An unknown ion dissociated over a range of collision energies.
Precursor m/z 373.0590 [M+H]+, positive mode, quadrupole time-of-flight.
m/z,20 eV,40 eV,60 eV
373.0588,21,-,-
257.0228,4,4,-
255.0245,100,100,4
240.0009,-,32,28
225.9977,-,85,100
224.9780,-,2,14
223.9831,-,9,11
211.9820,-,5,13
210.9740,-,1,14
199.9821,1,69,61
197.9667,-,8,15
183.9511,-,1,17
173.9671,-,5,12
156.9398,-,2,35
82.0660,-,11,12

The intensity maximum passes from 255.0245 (C9H12BrN4+) at low energy to 225.9977 (C8H9BrN3+) at high energy.
fragments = 255.0245 C9H12BrN4+; 240.0009 C8H9BrN4+; 225.9977 C8H9BrN3+; 224.9780 C7H6BrN4+; 223.9831 C8H7BrN3+; 211.9820 C7H7BrN3+; 199.9821 C6H7BrN3+; 197.9667 C6H5BrN3+
formula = C13H15BrF2N6
smiles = FC(F)n1ccnc1CN1CCN(c2ncc(Br)cn2)CC1
